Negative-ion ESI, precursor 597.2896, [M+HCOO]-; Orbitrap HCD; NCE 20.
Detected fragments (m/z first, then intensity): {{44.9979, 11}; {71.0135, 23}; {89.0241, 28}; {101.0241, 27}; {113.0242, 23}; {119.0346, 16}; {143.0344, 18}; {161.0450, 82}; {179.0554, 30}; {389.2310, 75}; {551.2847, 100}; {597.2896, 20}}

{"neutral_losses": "CH2O2 (formic acid from the adduct) to 551.2847", "formula": "C29H44O10", "smiles": "CC12CCC(OC3OC(CO)C(O)C(O)C3O)CC1(O)CCC1C2CCC2(C)C(C3=CC(=O)OC3)CCC12O", "main_family": "Apocynaceae"}
